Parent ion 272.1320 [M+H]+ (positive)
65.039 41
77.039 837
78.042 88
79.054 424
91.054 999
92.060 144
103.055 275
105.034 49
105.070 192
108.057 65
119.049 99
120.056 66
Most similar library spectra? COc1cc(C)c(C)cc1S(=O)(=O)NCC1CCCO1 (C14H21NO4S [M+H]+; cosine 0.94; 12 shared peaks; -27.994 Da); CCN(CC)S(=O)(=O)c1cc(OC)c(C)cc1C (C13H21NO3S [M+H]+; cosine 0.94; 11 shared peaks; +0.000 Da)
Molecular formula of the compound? C13H21NO3S
Which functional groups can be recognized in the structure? methoxy; sulfonamide; benzene ring
Elucidated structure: COc1cc(C)c(C)cc1S(=O)(=O)NCC(C)C
Instrument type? Bruker timsTOF Pro 2
Which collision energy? 60 eV
Collision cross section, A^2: 160.9
